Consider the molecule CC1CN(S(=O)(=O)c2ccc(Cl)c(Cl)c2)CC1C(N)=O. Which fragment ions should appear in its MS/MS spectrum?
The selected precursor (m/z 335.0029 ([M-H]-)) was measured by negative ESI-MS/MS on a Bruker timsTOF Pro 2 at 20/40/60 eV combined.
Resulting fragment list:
strong (>30%): 144.9615 208.9240 223.9345 335.0038
medium (5-30%): 291.9964
weak (<5%): 159.9712
